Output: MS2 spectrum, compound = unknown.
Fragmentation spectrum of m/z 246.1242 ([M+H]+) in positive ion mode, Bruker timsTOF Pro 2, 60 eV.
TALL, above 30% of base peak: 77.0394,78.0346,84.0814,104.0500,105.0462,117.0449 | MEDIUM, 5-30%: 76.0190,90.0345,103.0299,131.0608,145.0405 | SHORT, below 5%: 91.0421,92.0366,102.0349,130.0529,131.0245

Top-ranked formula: C13H15N3O2
Structural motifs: carboxylic acid; tertiary amine; pyridine; pyrrolidine; imidazole
Enter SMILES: O=C(O)c1cccn2cc(CN3CCCC3)nc12
